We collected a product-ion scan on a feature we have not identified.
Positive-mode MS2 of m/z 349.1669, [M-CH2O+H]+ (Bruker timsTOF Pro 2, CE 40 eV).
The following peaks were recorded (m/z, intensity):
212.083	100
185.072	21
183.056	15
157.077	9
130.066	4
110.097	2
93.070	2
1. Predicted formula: C21H22N4O3
2. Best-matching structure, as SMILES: COC(C(=O)N1CCC(c2nc(-c3ccccn3)no2)CC1)c1ccccc1
